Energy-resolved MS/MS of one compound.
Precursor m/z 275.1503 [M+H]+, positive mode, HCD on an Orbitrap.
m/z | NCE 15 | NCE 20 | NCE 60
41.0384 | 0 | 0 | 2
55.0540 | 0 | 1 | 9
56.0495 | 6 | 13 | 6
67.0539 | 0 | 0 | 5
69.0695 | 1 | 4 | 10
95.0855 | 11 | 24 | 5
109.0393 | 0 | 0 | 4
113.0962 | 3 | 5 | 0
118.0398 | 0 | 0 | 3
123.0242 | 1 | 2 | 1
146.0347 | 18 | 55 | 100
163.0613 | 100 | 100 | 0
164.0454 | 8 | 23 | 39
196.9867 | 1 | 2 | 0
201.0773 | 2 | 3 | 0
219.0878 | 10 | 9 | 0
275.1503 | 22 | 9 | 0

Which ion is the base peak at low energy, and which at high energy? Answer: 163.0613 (C7H7N4O+) and 146.0347 (C7H4N3O+), respectively.
Fragment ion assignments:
163.0613 C7H7N4O+, 146.0347 C7H4N3O+, 95.0855 C7H11+, 56.0495 C3H6N+
Which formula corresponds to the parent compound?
C14H18N4O2
Structure, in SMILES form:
CC1(C)CC(NC(=O)c2cnn3cccnc23)CCO1
